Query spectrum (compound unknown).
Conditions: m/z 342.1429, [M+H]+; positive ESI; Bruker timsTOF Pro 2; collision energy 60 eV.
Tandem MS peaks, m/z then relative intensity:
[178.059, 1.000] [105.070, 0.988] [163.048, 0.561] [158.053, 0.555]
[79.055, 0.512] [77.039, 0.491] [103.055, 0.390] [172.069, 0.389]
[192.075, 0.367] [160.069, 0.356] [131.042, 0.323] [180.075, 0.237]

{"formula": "C16H18F3N3O2", "smiles": "Cc1cc(C)cc(OCC(=O)Nc2c(C(F)(F)F)c(C)nn2C)c1"}
